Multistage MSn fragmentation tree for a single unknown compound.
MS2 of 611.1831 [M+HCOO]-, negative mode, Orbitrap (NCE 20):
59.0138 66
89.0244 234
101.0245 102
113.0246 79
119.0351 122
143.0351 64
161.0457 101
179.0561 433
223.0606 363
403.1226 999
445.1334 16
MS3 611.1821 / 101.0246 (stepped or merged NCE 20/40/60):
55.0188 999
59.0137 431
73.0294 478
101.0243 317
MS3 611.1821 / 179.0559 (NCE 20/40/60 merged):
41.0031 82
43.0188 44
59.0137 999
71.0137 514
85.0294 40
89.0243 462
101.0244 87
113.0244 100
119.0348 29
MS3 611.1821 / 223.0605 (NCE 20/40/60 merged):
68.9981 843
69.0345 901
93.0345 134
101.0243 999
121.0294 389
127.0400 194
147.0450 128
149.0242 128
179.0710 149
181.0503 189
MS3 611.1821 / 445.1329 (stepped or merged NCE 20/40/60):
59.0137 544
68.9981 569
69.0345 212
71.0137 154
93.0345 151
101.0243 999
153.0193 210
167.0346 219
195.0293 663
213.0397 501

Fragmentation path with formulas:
C24H35O18-, minus C20H30O15 gives C4H5O3-
C24H35O18-, minus C18H24O12 gives C6H11O6-
C24H35O18-, minus C13H24O13 gives C11H11O5-
C24H35O18-, minus C5H10O6 gives C19H25O12-
- Identify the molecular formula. C23H34O16
- What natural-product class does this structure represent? Terpenoids / Monoterpenoids
- Suggested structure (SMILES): CC=C1C(OC2OC(CO)C(O)C(O)C2O)OC=C(C(=O)OC)C1CC(=O)OC1OC(CO)C(O)C(O)C1O
- Compound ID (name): Methyl glucooleoside
- Which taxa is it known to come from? Syringa vulgaris, Syringa josikaea
